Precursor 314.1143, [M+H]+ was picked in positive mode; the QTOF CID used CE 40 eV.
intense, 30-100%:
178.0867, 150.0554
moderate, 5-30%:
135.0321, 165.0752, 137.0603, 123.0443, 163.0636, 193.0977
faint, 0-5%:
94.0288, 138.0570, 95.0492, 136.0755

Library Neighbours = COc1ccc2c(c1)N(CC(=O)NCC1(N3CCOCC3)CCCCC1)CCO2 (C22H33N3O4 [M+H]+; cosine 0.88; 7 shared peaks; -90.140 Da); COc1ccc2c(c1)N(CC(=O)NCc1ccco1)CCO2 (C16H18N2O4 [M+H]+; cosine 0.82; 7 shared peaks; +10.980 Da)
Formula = C16H15N3O4
Fragments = 178.0867 C10H12NO2+; 150.0554 C8H8NO2+; 137.0603 C8H9O2+; 135.0321 C7H5NO2+; 123.0443 C7H7O2+
Smiles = COc1ccc2c(c1)N(Cc1nc(-c3ccco3)no1)CCO2
